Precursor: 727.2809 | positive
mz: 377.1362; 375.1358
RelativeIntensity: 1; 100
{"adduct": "[2M+Na]+", "formula": "C17H24N2O4S", "instrument": "Bruker timsTOF Pro 2", "collision_energy": "40 eV", "ccs": "256.7"}
